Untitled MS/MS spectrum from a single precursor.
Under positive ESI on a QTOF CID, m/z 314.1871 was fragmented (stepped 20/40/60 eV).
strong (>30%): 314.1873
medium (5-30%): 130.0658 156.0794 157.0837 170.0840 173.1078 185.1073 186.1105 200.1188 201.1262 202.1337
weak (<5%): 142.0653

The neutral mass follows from [M+H]+ as 314.1871 - 1.0073 = 313.1798 Da.
Note: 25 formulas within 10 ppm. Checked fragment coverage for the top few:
C18H23N3O2 +2.5 ppm, 89%
C8H21F2N9O2 +3.8 ppm, 73%
C11H20FN9O +7.5 ppm, 88%
C13H21F2N7 -9.0 ppm, 68%
Scoring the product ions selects C18H23N3O2 (mass error +2.5 ppm, RDBE 9).
Working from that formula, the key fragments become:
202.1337 C12H16N3+, loss of C6H8O2
200.1188 C12H14N3+, loss of C6H10O2
185.1073 C12H13N2+, loss of C6H11NO2
173.1078 C11H13N2+, loss of C7H11NO2
156.0794 C11H10N+, loss of C7H14N2O2
Explained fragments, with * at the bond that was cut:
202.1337 *NCc1cc(N(C)C)nc2ccccc12
200.1188 *NCc1cc(N(C)C)nc2ccccc12
185.1073 *Cc1cc(N(C)C)nc2ccccc12
173.1078 *c1cc(N(C)C)nc2ccccc12
What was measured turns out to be C1OCCCC1C(=O)NCc1cc(N(C)C)nc2ccccc12, i.e. C18H23N3O2.
